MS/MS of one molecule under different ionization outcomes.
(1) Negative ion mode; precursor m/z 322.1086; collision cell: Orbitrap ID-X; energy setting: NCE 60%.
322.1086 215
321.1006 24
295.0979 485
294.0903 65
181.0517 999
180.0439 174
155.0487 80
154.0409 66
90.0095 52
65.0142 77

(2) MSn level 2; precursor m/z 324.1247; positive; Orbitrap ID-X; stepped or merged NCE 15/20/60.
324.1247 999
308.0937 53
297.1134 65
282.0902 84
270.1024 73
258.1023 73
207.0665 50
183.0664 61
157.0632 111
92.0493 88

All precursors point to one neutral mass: 323.1159 from 322.1086 as [M-H]-; 323.1174 from 324.1247 as [M+H]+.
formula	C20H13N5
fragments	from the [M+H]+ precursor, 308.0937 C19H10N5+; 297.1134 C19H13N4+; 282.0902 C18H10N4+; 270.1024 C18H12N3+; 207.0665 C12H7N4+
smiles	Cc1ccc(-c2c(C#N)c(N)n3c(nc4ccccc43)c2C#N)cc1
name	iFSP1
